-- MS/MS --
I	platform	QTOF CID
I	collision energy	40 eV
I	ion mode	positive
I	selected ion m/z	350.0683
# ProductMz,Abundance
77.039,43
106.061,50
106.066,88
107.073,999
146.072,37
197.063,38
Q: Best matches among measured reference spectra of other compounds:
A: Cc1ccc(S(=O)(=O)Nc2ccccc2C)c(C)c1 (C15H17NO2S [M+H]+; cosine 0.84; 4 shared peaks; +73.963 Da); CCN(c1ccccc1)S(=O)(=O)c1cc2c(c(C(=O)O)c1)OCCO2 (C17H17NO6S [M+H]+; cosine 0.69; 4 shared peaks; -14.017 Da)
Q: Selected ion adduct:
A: [M+H]+
Q: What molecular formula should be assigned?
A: C16H15NO6S
Q: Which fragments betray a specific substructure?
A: 77.039 = phenyl
Q: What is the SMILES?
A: Cc1ccc(NS(=O)(=O)c2cc3c(c(C(=O)O)c2)OCCO3)cc1
